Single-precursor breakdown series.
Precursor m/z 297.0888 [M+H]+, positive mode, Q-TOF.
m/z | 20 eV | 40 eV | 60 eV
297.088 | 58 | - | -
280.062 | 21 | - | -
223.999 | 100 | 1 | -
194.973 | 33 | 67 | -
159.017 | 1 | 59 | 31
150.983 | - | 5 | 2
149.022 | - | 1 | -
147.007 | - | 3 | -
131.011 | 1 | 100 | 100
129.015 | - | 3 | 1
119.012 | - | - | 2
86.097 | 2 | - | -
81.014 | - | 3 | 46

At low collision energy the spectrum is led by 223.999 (C7H5F3NO2S+); at high energy, 131.011 (C6H2F3+) takes over.
Identify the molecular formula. C11H15F3N2O2S
Report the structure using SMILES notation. CCCC(N)CNS(=O)(=O)c1cc(F)c(F)c(F)c1
